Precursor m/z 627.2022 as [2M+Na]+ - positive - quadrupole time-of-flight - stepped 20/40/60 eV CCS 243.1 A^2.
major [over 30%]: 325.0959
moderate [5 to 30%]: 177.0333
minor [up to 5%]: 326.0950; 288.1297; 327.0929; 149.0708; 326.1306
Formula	C16H15FN2O3
Precursor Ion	C32H30F2N4NaO6+
Fragments	325.0959 C16H15FN2NaO3+
Groups	ester, amide, benzene ring, pyridine, aryl fluoride
Smiles	Cc1cccc(C(=O)OCCNC(=O)c2ccncc2)c1F
Name	2-[(pyridin-4-yl)formamido]ethyl 2-fluoro-3-methylbenzoate
